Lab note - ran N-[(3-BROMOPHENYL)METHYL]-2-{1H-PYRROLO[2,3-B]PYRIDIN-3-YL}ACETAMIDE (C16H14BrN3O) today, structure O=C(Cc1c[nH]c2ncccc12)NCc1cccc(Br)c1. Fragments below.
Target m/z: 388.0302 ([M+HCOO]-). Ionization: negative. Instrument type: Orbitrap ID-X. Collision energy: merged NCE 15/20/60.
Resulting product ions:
342.0247 999
131.0606 427 C8H7N2-
78.9182 256 Br-
129.0450 173 C8H5N2-
147.0554 45
117.0450 45 C7H5N2-
44.9976 26
